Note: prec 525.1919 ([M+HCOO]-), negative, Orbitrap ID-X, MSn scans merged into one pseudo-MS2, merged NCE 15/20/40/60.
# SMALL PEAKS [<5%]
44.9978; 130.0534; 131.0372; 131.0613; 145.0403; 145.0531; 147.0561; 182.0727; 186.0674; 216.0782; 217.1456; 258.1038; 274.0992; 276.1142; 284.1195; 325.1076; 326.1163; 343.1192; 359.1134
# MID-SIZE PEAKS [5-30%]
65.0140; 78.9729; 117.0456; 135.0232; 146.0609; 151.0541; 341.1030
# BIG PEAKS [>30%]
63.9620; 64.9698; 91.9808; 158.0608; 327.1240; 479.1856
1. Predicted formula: C24H28N6O3S
2. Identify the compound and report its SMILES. Cc1cc2cc(Oc3ccnc(Nc4cccc(CS(=O)(=O)NCCN(C)C)c4)n3)ccc2[nH]1
3. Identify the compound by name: Sulfatinib
